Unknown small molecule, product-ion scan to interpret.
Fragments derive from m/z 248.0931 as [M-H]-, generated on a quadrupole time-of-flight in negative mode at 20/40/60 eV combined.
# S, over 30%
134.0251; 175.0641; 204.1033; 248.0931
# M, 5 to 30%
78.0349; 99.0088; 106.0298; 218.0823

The [M-H]- assignment implies a neutral mass of 248.0931 + 1.0073 = 249.1004 Da.
My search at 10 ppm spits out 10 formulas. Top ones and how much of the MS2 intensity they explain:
C13H15NO4 +1.1 ppm, 100%
C11H17F2NOS +1.9 ppm, 18%
C7H16N5O3P +5.2 ppm, 34%
Fragment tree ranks C13H15NO4 first (+1.1 ppm, RDBE 7).
Which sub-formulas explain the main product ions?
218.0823 C12H12NO3-, loss of formaldehyde (CH2O)
204.1033 C12H14NO2-, loss of carbon dioxide (CO2)
175.0641 C10H9NO2-, loss of C3H5O2
134.0251 C7H4NO2-, loss of C6H10O2
106.0298 C6H4NO-, loss of C7H10O3
99.0088 C4H3O3-, loss of C9H11NO
78.0349 C5H4N-, loss of C8H10O4
Fragment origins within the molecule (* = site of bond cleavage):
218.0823 *COc1ccc(N2CC(C(*)=O)CC2=O)cc1
204.1033 *C1CC(=O)N(c2ccc(OCC)cc2)C1
175.0641 *Oc1ccc(N2CC(*)CC2=O)cc1
99.0088 *C(=O)CC(*)C(=O)O
Hit: 1-(4-ethoxyphenyl)-5-oxopyrrolidine-3-carboxylic acid, C13H15NO4, CCOc1ccc(N2CC(C(=O)O)CC2=O)cc1
